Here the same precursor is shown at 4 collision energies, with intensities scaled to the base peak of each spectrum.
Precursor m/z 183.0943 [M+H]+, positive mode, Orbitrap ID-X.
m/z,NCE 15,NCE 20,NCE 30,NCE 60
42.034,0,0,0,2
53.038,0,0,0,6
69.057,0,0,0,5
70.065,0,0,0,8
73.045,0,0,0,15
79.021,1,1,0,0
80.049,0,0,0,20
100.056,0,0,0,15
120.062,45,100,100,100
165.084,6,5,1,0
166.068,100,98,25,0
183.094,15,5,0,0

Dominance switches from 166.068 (C6H10F2NO2+) to 120.062 (C5H8F2N+) across the collision energy range.
1. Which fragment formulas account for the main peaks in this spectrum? 166.068 C6H10F2NO2+, 120.062 C5H8F2N+, 100.056 C5H7FN+, 80.049 C5H6N+
2. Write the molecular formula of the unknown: C6H12F2N2O2
3. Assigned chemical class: Organic acids and derivatives > Carboxylic acids and derivatives > Amino acids, peptides, and analogues
4. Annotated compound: Eflornithine
5. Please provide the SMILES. NCCCC(N)(C(=O)O)C(F)F
